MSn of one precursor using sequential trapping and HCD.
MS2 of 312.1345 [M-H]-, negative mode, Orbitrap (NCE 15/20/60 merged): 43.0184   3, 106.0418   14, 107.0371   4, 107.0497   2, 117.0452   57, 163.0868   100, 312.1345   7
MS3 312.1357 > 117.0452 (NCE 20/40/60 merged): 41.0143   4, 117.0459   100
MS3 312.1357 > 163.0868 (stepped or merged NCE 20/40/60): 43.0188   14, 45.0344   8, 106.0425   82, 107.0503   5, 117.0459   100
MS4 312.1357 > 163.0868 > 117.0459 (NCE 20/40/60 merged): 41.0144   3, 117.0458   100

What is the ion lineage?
C17H18N3O3- -(C10H13NO3)-> C7H5N2-
C17H18N3O3- -(C8H7NO2)-> C9H11N2O- -(C2H6O)-> C7H5N2-
{"formula": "C17H19N3O3", "smiles": "CCOc1ccccc1C=NNC(=O)Nc1ccc(OC)cc1"}
